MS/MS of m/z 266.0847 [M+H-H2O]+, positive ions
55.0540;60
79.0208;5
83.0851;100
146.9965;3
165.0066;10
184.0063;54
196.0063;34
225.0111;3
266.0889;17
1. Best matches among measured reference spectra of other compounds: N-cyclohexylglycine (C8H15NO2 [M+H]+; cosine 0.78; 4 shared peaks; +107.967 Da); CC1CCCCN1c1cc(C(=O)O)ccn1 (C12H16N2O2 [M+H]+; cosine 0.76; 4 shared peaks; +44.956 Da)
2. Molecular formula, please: C13H17NO4S
3. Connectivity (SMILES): CC1CCCCN1S(=O)(=O)c1ccccc1C(=O)O
4. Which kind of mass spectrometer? Orbitrap ID-X
5. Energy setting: NCE 20
